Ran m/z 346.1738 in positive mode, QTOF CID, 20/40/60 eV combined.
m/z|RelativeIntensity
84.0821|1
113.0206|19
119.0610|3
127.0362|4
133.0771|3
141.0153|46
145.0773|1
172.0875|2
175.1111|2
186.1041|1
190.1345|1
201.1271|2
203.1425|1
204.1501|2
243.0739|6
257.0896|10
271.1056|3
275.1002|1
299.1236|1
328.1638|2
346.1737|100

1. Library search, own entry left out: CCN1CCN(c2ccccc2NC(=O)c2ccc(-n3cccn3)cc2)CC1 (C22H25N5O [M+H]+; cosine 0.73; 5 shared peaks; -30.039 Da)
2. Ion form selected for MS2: [M+H]+
3. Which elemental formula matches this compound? C19H21F2N3O
4. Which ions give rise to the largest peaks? 271.1056 C16H13F2N2+; 257.0896 C15H11F2N2+; 243.0739 C14H9F2N2+; 141.0153 C7H3F2O+; 113.0206 C6H3F2+
5. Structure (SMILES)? CCN1CCN(c2ccccc2NC(=O)c2ccc(F)c(F)c2)CC1
